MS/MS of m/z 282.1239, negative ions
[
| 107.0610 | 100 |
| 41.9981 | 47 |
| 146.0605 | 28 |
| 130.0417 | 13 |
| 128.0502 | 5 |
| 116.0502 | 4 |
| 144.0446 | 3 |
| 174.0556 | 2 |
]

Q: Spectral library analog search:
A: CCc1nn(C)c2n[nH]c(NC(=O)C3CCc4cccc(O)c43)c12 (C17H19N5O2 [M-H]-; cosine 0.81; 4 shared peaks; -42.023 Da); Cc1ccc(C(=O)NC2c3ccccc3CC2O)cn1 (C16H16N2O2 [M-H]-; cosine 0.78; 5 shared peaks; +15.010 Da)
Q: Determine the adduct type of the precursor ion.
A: [M-H]-
Q: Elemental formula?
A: C16H17N3O2
Q: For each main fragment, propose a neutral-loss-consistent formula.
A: 146.0605 C9H8NO-, 128.0502 C9H6N-, 116.0502 C8H6N-, 107.0610 C6H7N2-, 41.9981 CNO-
Q: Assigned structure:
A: Cc1cnccc1NC(=O)NC1c2ccccc2CC1O
Q: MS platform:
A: Orbitrap ID-X
Q: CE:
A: NCE 60
